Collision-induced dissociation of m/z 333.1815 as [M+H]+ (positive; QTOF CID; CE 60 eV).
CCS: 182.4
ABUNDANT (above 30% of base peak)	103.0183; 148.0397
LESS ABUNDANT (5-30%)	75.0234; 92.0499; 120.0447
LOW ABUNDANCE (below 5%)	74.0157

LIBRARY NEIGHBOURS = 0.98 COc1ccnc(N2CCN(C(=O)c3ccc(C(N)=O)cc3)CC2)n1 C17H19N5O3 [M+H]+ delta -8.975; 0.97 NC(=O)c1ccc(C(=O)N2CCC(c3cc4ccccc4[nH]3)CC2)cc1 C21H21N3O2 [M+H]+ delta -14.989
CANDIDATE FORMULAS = C9H26FN6O4P (+1.5 ppm), C18H24N2O4 (+1.9 ppm), C16H26F2N2OS (+2.5 ppm), C14H28F3O3P (+4.2 ppm), C16H23F3N2O2 (+9.2 ppm); 35 CHNOPSFCl formulas within 10 ppm
FORMULA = C18H24N2O4
PRECURSOR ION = C18H25N2O4+
RDBE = 8
GROUPS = ester; amide; benzene ring; pyrrolidine
SMILES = c1cc(C(N)=O)ccc1C(=O)N1CCCC1(CCC)C(=O)OCC
NAME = ethyl 1-(4-carbamoylbenzoyl)-2-propylpyrrolidine-2-carboxylate
